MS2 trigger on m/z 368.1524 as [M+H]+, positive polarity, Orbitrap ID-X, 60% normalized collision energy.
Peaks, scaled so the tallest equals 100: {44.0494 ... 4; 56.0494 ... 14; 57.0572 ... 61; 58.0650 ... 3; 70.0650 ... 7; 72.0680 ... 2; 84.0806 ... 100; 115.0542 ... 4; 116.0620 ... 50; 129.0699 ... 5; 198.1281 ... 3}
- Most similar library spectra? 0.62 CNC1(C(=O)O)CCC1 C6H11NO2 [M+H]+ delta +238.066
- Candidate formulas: C21H22ClN3O (0.0 ppm), C12H24F3NO8 (-0.8 ppm), C12H23F5N3O2P (+0.9 ppm), C11H25N7O3S2 (-2.5 ppm), C17H23FN3O3P (-2.7 ppm); 37 CHNOPSFCl formulas within 5 ppm
- Best-fit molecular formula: C21H22ClN3O
- Can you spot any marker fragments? 84.0806 = tetrahydropyridinium (piperidine type)
- Which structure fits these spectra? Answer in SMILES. N#Cc1ccc(OC2c3ccccc3CC2N2CCCC(N)C2)c(Cl)c1
